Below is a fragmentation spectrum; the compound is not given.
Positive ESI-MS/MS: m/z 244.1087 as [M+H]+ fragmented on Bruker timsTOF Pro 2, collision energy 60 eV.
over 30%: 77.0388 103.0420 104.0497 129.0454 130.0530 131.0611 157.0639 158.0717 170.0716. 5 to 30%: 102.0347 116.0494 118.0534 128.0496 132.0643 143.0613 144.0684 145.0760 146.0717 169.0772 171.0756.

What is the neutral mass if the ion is [M+H]+? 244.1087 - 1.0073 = 243.1014 Da.
Candidates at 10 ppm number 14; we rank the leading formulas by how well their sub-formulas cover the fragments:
C13H13N3O2 +2.7 ppm, 96%
C8H13F4N3O +8.0 ppm, 31%
C10H14FN3O3 -2.0 ppm, 26%
C11H18NO3P -4.1 ppm, 26%
Formula C13H13N3O2 matches the most product ion signal (+2.7 ppm, 9 rings plus double bonds).
Breaking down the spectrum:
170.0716 C10H8N3+, loss of C3H6O2
158.0717 C9H8N3+, loss of C4H6O2
143.0613 C9H7N2+, loss of C4H7NO2
131.0611 C8H7N2+, loss of C5H7NO2
130.0530 C8H6N2+, loss of C5H8NO2
129.0454 C8H5N2+, loss of C5H9NO2
77.0388 C6H5+, loss of C7H9N3O2; phenyl
Confirmed: O=C(O)C1CCCN1c1ncnc2ccccc12 (C13H13N3O2).
